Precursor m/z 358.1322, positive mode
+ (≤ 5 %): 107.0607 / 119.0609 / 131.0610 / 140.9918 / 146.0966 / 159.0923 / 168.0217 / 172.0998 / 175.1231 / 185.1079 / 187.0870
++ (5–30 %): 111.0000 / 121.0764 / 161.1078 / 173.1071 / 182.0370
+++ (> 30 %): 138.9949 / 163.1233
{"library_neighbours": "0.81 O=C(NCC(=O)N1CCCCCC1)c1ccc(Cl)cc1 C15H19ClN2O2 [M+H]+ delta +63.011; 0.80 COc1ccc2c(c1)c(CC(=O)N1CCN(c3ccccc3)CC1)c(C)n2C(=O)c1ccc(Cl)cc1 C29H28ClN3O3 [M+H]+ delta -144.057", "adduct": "[M+H]+", "neutral_mass": "357.1244", "candidate_formulas": "C19H20ClN3O2 (+1.5 ppm), C15H13F2N9 (-3.6 ppm), C13H19N5O7 (-9.9 ppm); 73 CHNOPSFCl formulas within 10 ppm", "formula": "C19H20ClN3O2", "precursor_ion": "C19H21ClN3O2+", "groups": "amide; aniline nitrogen; benzene ring; pyrrolidine; aryl chloride", "smiles": "O=C(CNC(=O)c1cccc(Cl)c1)Nc1ccccc1N1CCCC1", "name": "2-[(3-chlorophenyl)formamido]-N-[2-(pyrrolidin-1-yl)phenyl]acetamide", "instrument": "Bruker timsTOF Pro 2", "collision_energy": "40 eV", "ccs": "185.1"}
